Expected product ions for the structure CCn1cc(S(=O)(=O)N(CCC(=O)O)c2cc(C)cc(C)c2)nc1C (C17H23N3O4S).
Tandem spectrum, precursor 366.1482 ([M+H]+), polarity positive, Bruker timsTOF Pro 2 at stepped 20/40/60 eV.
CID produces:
peaks = {105.0704: 4, 106.0770: 2, 111.0925: 3, 134.0975: 100, 173.0386: 2, 193.1104: 52, 294.1275: 5, 306.1280: 4, 348.1382: 6, 366.1489: 33}
Collision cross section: 183.8
